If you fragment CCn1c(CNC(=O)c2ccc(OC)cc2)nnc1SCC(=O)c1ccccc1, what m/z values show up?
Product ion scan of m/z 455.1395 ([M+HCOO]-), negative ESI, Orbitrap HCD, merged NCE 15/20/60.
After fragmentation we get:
productMz:44.9977, RelativeIntensity:6 | productMz:57.9751, RelativeIntensity:6 | productMz:69.0452, RelativeIntensity:13
productMz:127.0077, RelativeIntensity:7 | productMz:128.0281, RelativeIntensity:7 | productMz:150.0552, RelativeIntensity:8
productMz:155.0388, RelativeIntensity:22 | productMz:409.1342, RelativeIntensity:100
